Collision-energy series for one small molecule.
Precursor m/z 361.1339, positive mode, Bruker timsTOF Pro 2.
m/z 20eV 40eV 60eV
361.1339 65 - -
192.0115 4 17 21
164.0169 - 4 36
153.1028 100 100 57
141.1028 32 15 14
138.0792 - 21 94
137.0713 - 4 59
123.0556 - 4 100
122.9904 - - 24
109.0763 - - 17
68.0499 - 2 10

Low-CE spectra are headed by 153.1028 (C8H13N2O+); high-CE spectra are headed by 123.0556 (C6H7N2O+).
Question: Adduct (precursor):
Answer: [M+H]+
Question: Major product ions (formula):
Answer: 192.0115 C9H6NO2S+; 164.0169 C8H6NOS+; 153.1028 C8H13N2O+; 141.1028 C7H13N2O+; 138.0792 C7H10N2O+; 137.0713 C7H9N2O+; 123.0556 C6H7N2O+; 109.0763 C6H9N2+
Question: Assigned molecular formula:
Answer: C17H20N4O3S
Question: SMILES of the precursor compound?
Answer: CCc1nn(C)c(OC)c1CNC(=O)c1nc(-c2ccco2)sc1C
Question: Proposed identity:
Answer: N-[(3-ethyl-5-methoxy-1-methyl-1H-pyrazol-4-yl)methyl]-2-(furan-2-yl)-5-methyl-1,3-thiazole-4-carboxamide
